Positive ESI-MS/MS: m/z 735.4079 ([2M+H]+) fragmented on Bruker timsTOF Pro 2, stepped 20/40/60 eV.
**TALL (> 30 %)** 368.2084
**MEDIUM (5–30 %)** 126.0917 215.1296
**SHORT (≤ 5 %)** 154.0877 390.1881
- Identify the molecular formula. C20H25N5O2
- Compound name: 1-(1-{3-benzyl-5H,6H,7H,8H-[1,2,4]triazolo[4,3-a]pyrazin-7-yl}-1-oxobutan-2-yl)pyrrolidin-2-one
- Deduced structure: CCC(C(=O)N1CCn2c(Cc3ccccc3)nnc2C1)N1CCCC1=O
